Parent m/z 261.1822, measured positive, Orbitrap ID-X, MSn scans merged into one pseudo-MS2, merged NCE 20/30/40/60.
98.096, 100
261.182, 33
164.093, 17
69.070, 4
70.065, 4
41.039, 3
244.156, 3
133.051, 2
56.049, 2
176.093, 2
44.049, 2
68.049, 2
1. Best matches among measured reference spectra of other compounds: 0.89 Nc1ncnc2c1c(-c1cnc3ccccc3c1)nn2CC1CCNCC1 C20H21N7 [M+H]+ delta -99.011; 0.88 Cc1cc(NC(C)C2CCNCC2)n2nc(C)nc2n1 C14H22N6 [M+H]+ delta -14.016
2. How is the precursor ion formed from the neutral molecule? [M+H]+
3. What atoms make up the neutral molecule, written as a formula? C13H20N6
4. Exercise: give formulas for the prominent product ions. 164.093 C7H10N5+; 98.096 C6H12N+; 69.070 C5H9+
5. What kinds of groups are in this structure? secondary amine, piperidine, pyrazole, pyrimidine
6. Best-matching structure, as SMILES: CN(CC1CCNCC1)c1ncnc2c1cnn2C
